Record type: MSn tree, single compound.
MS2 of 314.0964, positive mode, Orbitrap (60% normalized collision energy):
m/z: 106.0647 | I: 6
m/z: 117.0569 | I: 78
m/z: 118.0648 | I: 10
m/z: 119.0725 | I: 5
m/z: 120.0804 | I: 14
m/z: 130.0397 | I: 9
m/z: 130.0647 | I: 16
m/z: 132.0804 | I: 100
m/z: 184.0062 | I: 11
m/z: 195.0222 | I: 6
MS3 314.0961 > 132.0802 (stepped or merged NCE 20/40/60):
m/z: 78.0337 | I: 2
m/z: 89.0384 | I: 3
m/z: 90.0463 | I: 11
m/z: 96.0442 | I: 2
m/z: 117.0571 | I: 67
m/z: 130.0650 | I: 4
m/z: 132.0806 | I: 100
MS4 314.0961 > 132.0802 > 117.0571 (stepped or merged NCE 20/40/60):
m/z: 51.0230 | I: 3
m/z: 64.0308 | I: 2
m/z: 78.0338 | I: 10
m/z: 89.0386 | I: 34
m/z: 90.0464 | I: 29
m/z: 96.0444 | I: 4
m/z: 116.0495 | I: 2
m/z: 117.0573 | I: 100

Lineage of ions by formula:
C16H16N3O2S+ -(C7H6N2O2S)-> C9H10N+ -(CH3)-> C8H7N+
Which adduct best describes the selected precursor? [M+H]+. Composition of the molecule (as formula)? C16H15N3O2S. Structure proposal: O=S1(=O)N=C(N2CCC(c3ccccn3)C2)c2ccccc21.
